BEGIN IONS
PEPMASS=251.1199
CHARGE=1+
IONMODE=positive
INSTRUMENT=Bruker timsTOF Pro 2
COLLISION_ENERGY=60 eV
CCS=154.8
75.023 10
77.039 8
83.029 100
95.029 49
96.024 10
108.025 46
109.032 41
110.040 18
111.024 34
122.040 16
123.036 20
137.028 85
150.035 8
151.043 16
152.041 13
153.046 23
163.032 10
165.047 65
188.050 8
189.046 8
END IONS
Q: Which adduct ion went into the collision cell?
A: [M+H]+
Q: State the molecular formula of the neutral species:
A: C13H15FN2O2
Q: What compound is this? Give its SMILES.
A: CC1CN(c2nc3ccc(F)cc3o2)CCC1O
